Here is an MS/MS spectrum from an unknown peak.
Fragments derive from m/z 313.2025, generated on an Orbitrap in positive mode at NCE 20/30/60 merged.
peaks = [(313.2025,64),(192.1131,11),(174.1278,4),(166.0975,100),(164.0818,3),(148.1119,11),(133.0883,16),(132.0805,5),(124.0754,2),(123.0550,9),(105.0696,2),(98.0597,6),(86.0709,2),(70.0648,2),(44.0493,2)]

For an [M+H]+ ion, the uncharged species has mass 313.2025 - 1.0073 = 312.1952 Da.
Considering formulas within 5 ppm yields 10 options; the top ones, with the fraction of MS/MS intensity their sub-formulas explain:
C10H26ClFN8 -0.2 ppm, 80%
C18H24N4O +0.7 ppm, 100%
C8H22F2N10O +2.0 ppm, 34%
C15H25FN4O2 -3.0 ppm, 100%
C16H29N2O2P -4.6 ppm, 34%
Fragment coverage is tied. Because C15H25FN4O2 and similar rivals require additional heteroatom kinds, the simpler C18H24N4O is chosen (+0.7 ppm; RDBE 9).
My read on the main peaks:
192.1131 C10H14N3O+, loss of C8H11N
174.1278 C12H16N+, loss of C6H9N3O
166.0975 C8H12N3O+, loss of C10H13N
148.1119 C10H14N+, loss of C8H11N3O
133.0883 C9H11N+, loss of C9H14N3O
132.0805 C9H10N+, loss of C9H15N3O
123.0550 C6H7N2O+, loss of C12H18N2
Parts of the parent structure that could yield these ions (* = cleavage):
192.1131 *CCN(CC*)c1nc(=O)c(C)c(C)[nH]1
174.1278 *CCN(CC*)c1cc(C)ccc1C
123.0550 *c1nc(=O)c(C)c(C)[nH]1
Solution: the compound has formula C18H24N4O and SMILES Cc1ccc(C)c(N2CCN(c3nc(=O)c(C)c(C)[nH]3)CC2)c1.
